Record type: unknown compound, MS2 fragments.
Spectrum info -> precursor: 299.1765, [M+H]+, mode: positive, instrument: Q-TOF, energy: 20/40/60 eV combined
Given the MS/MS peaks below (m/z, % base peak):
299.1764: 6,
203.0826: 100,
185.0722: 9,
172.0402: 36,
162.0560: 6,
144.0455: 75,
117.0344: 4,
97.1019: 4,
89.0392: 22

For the [M+H]+ case the neutral comes to 299.1765 - 1.0073 = 298.1692 Da.
Taking C18H22N2O2 from the 25 candidates at 10 ppm (+3.7 ppm error, RDBE 9).
Formulas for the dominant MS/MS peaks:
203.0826 C11H11N2O2+, loss of C7H12
185.0722 C11H9N2O+, loss of C7H14O
172.0402 C10H6NO2+, loss of C8H17N
144.0455 C9H6NO+, loss of C9H17NO
97.1019 C7H13+, loss of C11H10N2O2
Structure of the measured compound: N-methyl-N-(2-methylcyclohexyl)-1-oxo-1,2-dihydroisoquinoline-3-carboxamide, C18H22N2O2, CC1CCCCC1N(C)C(=O)c1cc2ccccc2c(=O)[nH]1.
Can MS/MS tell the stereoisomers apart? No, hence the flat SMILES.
